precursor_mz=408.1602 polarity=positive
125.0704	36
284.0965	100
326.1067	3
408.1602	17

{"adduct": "[M+H]+", "formula": "C20H21N7OS", "fragments": "284.0965 C14H14N5S+; 125.0704 C6H9N2O+", "smiles": "OCC(Nc1nc(-c2cnccn2)nc2sc3c(c12)CCCC3)c1cnn(C)c1", "instrument": "Orbitrap ID-X", "collision_energy": "NCE 20"}
